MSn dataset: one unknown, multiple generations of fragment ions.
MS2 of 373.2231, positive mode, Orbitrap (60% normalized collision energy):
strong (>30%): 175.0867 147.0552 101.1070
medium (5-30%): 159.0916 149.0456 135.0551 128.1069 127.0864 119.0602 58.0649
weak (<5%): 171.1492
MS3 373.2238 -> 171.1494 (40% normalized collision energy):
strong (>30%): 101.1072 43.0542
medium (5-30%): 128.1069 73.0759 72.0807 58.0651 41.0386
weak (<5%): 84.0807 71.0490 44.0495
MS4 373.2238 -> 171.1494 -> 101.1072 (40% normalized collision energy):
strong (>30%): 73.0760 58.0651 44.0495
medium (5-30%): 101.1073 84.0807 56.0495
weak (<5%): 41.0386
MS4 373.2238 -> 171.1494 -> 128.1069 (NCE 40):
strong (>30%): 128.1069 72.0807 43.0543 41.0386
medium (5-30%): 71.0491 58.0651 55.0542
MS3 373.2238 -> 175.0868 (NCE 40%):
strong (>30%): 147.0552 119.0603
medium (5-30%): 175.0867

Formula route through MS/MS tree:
C20H29N4O3+ -(C11H10N2O2)-> C9H19N2O+ -(C4H6O)-> C5H13N2+
C20H29N4O3+ -(C11H10N2O2)-> C9H19N2O+ -(C2H5N)-> C7H14NO+
C20H29N4O3+ -(C10H18N2O2)-> C10H11N2O+
1. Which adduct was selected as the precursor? [M+H]+
2. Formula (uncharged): C20H28N4O3
3. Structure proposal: CC(C)C(=O)N1CCCN(C(=O)Nc2ccccc2N2CCCC2=O)CC1
